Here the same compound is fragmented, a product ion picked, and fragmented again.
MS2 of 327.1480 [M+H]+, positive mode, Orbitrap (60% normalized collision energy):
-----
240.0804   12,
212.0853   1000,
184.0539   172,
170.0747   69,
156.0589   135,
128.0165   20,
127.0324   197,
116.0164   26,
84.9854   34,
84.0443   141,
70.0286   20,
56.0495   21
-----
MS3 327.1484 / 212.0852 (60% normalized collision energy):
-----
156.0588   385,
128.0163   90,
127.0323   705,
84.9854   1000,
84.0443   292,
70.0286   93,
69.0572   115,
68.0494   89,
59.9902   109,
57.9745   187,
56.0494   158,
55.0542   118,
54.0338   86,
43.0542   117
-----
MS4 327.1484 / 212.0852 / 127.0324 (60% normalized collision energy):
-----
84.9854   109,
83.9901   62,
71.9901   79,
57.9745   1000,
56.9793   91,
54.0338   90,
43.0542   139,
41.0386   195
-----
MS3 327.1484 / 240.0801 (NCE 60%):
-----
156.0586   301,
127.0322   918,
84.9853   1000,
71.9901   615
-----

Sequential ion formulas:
C14H23N4O3S+, minus C5H9NO2 gives C9H14N3OS+, minus C4H7NO gives C5H7N2S+
C14H23N4O3S+, minus C4H9NO gives C10H14N3O2S+
{"formula": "C14H22N4O3S", "smiles": "CC(C)c1nnc(N2CCOC(C(=O)N3CCOCC3)C2)s1"}
